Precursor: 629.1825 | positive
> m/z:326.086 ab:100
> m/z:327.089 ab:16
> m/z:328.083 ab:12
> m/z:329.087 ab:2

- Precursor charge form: [2M+Na]+
- Anyone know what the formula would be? C13H21NO3S2
- Formula, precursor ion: C26H42N2NaO6S4+
- Instrument: Bruker timsTOF Pro 2
- Collision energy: 40 eV
- Collision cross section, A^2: 253.9
